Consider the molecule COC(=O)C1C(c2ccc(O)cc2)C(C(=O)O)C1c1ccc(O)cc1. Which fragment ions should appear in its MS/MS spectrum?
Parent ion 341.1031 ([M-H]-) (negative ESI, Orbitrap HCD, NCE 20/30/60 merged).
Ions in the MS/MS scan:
m/z (Th)	93.0344	119.0501	143.0501	145.0295	177.0557	237.0914	265.0859	341.1013
I(rel)	18	14	24	13	15	30	69	100
label	C6H5O-	C8H7O-	C10H7O-	C9H5O2-	C10H9O3-	C16H13O2-	C17H13O3-	C19H17O6-
